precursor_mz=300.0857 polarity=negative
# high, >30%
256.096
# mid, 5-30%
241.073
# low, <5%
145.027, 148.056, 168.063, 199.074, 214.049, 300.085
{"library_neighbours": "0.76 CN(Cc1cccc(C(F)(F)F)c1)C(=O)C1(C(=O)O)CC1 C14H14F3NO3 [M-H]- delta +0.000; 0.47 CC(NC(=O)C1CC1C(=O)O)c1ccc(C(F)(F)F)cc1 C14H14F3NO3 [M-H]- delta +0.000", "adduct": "[M-H]-", "formula": "C14H14F3NO3", "precursor_ion": "C14H13F3NO3-", "fragments": "256.096 C13H13F3NO-, 241.073 C12H10F3NO-, 214.049 C10H7F3NO-", "smiles": "CN(Cc1ccccc1C(F)(F)F)C(=O)C1(C(=O)O)CC1", "instrument": "Bruker timsTOF Pro 2", "collision_energy": "20 eV", "ccs": "165.3"}
